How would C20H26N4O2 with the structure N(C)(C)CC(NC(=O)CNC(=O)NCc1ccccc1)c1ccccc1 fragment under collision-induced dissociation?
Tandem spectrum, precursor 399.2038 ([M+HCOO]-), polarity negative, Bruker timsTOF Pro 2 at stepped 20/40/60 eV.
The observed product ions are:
353.199;45 <C20H25N4O2->
220.146;100 <C12H18N3O->
175.087;5 <C10H11N2O->
162.080;15 <C9H10N2O->
Ion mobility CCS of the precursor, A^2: 199.5
